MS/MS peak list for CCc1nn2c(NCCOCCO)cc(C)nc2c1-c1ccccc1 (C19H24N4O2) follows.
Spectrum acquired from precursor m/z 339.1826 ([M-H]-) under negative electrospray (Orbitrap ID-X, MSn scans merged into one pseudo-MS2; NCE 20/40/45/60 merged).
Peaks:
ABUNDANT (> 30 %) at m/z 250.1348 [C16H16N3-], 277.1455 [C17H17N4-], 339.1819 [C19H23N4O2-].
LESS ABUNDANT (5–30 %) at m/z 59.0134 [C2H3O2-], 234.1033 [C15H12N3-], 251.1300 [C15H15N4-].
